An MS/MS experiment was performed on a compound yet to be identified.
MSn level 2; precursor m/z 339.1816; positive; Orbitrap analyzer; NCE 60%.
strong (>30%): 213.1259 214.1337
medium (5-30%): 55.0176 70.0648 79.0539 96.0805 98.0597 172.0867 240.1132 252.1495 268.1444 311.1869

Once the [M+H]+ adduct is accounted for, M = 339.1816 - 1.0073 = 338.1743 Da.
Within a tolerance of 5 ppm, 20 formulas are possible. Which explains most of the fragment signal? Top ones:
C19H22N4O2 +0.1 ppm, 100%
C9H20F2N10O2 +1.3 ppm, 100%
C12H19FN10O +4.7 ppm, 97%
Result: C19H22N4O2 (+0.1 ppm, RDBE 11). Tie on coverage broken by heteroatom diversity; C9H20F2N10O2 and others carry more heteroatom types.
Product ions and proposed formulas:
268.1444 C16H18N3O+, loss of C3H5NO
252.1495 C16H18N3+, loss of C3H5NO2
240.1132 C14H14N3O+, loss of C5H9NO
214.1337 C13H16N3+, loss of C6H7NO2
213.1259 C13H15N3+, loss of C6H8NO2
172.0867 C10H10N3+, loss of C9H13NO2
98.0597 C5H8NO+, loss of C14H15N3O
79.0539 C6H7+, loss of C13H16N4O2
55.0176 C3H3O+, loss of C16H20N4O
Suggested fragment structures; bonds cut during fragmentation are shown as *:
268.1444 *CC(*)C(=O)Nc1ccc(-c2ncc3n2CCCC3)cc1
240.1132 *C(=O)Nc1ccc(-c2ncc3n2CCCC3)cc1
214.1337 *Nc1ccc(-c2ncc3n2CCCC3)cc1
213.1259 *Nc1ccc(-c2ncc3n2CCCC3)cc1
The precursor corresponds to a C19H22N4O2 species with structure O=C1CCCC(C(=O)Nc2ccc(-c3ncc4n3CCCC4)cc2)N1.
